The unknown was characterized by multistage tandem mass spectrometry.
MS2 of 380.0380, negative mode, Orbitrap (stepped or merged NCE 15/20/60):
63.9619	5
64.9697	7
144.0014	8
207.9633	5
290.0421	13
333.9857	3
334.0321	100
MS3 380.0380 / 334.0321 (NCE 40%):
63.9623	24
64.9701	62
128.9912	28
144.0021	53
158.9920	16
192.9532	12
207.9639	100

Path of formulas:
C14H16ClFNO6S-, minus CH2O2 gives C13H14ClFNO4S-
1. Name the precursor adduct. [M+HCOO]-
2. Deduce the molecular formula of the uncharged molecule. C13H15ClFNO4S
3. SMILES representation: C1CC(CCC(=O)O)N(S(=O)(=O)c2cc(F)ccc2Cl)C1
